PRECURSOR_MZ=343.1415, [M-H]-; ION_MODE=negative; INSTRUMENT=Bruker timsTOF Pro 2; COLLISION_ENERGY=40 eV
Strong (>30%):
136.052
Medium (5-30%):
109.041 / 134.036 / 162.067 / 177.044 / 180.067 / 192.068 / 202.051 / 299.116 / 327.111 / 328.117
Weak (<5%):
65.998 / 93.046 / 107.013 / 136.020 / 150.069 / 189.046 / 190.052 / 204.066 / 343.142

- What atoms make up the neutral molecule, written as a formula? C17H20N4O4
- Tentative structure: COc1ccc(C(=O)N2CCN(c3cc(O)ncn3)CC2)cc1OC
